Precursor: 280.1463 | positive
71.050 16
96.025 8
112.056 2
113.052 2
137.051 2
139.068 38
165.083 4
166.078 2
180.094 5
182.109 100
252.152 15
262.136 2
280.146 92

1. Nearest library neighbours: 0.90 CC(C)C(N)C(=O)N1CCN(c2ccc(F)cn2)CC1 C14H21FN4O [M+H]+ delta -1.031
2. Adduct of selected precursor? [M+H]+
3. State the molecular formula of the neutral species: C14H18FN3O2
4. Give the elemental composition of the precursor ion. C14H19FN3O2+
5. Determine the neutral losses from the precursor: CO (carbon monoxide) to 252.152
6. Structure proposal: O=C(C1CCCO1)N1CCN(c2cccc(F)n2)CC1
7. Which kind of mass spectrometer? Bruker timsTOF Pro 2
8. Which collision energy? 20/40/60 eV combined
9. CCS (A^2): 162.6
